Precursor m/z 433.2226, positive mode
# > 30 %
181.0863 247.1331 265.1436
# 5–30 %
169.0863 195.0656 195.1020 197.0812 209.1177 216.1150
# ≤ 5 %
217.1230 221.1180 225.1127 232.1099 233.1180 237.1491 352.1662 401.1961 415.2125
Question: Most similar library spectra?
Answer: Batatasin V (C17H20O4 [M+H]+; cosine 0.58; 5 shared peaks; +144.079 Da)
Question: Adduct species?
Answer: [M+H]+
Question: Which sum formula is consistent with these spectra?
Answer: C24H32O7
Question: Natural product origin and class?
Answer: Shikimates and Phenylpropanoids > Lignans
Question: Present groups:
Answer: methoxy; benzene ring
Question: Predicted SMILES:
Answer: COc1cc(C2OC(c3cc(OC)c(OC)c(OC)c3)C(C)C2C)cc(OC)c1OC
Question: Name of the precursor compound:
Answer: (2R,3R,4R,5R)-3,4-dimethyl-2,5-bis(3,4,5-trimethoxyphenyl)oxolane
Question: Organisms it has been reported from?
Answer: Virola surinamensis, Piper solmsianum, Beilschmiedia tsangii, Licaria aurea
Question: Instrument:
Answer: Orbitrap ID-X
Question: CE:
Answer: 20% (normalized)
